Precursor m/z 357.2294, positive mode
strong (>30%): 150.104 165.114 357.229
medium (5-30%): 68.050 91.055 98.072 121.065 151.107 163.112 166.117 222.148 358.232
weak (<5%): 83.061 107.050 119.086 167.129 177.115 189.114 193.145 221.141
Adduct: [M+H]+
Neutral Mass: 356.2212
Candidate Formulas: C20H28N4O2 (+2.5 ppm), C14H30F2N4O4 (-3.9 ppm), C19H32O6 (+6.3 ppm); 33 CHNOPSFCl formulas within 10 ppm
Formula: C20H28N4O2
Diagnostic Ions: 91.055 = benzyl/tropylium
Smiles: CCc1nc2n(n1)CCCC2NC(=O)C(C)Oc1cccc(C(C)C)c1
Instrument: Bruker timsTOF Pro 2
Collision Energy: stepped 20/40/60 eV
Ccs: 194.6
